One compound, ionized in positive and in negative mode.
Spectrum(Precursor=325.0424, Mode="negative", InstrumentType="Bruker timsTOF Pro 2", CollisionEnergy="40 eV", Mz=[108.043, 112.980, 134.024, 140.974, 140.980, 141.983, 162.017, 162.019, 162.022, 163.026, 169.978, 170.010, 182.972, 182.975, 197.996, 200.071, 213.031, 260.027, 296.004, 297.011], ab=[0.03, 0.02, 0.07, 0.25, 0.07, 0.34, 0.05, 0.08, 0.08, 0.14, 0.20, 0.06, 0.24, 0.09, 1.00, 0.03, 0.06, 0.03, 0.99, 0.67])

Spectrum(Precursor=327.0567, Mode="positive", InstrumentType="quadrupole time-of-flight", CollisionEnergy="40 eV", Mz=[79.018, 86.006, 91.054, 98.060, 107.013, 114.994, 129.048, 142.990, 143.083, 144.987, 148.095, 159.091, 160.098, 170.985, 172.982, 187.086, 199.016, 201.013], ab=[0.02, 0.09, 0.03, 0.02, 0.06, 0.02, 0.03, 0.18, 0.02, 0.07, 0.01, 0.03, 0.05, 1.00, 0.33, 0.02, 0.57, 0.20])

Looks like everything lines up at 326.0497 from 325.0424 as [M-H]-; 326.0494 from 327.0567 as [M+H]+ neutral.
FORMULA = C14H15ClN2O3S
FRAGMENTS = from the [M+H]+ precursor, 199.016 C9H8ClO3+; 170.985 C7H4ClO3+; 142.990 C6H4ClO2+; 107.013 C6H3O2+; 86.006 C3H4NS+
SMILES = CCOc1cc(C(=O)N(C)Cc2nccs2)cc(Cl)c1O
NAME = 3-chloro-5-ethoxy-4-hydroxy-N-methyl-N-[(1,3-thiazol-2-yl)methyl]benzamide
